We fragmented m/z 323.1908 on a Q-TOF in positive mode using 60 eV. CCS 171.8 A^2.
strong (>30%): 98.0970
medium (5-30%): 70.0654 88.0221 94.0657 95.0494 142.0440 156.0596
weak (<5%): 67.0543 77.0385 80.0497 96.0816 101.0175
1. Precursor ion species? [M+H]+
2. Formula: C16H26N4OS
3. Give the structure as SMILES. CCc1nsc(N2CC3COCC3(CN3CCCCC3)C2)n1
